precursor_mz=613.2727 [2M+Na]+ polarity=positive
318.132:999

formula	C15H21NO5
instrument	Bruker timsTOF Pro 2
collision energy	40 eV
ccs	244.1
